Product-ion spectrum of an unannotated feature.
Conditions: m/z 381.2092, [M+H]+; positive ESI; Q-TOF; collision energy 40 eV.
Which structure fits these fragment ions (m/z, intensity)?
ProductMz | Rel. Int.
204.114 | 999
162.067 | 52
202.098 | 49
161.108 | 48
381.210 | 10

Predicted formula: C22H25FN4O
Structure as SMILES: O=C(NCc1ccc(N2CCCC2)nc1)N1CC=C(c2ccc(F)cc2)CC1
